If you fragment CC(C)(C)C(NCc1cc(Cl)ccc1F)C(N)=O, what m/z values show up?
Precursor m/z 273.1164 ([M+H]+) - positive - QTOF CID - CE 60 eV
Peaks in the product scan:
Ion m/z	abundance
83.029	8.7
107.030	32.3
108.037	21.2
116.991	10.4
143.006	100.0
CCS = 160.3
